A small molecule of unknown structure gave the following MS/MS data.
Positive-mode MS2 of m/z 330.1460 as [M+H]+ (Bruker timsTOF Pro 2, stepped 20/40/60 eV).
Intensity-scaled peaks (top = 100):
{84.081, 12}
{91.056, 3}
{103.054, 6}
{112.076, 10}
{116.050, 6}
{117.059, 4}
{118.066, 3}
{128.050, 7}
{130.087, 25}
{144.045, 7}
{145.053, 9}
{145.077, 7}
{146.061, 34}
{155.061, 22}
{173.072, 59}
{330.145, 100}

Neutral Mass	329.1376
Precursor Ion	C17H20N3O4+
Fragments	173.072 C10H9N2O+; 155.061 C10H7N2+; 145.077 C9H9N2+; 144.045 C9H6NO+; 130.087 C6H12NO2+; 116.050 C8H6N+; 112.076 C6H10NO+; 84.081 C5H10N+
Formula	C17H19N3O4
Rdbe	10
Groups	carboxylic acid; amide; benzene ring; pyrrolidine
Smiles	C(C(=O)N1CCC(C)(C(=O)O)C1)c1nn(C)c(=O)c2ccccc12
